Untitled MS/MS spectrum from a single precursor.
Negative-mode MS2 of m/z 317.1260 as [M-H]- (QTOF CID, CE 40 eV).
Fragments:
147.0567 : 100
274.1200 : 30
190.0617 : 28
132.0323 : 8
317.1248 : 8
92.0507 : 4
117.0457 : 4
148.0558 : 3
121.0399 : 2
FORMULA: C15H18N4O4
RDBE: 9
GROUPS: amide; pyridine; pyrimidine
NAME: 1-ethyl-2,4-dioxo-N-[(oxolan-3-yl)methyl]-1H,2H,3H,4H-pyrido[2,3-d]pyrimidine-6-carboxamide
SMILES: CCn1c(=O)[nH]c(=O)c2cc(C(=O)NCC3CCOC3)cnc21
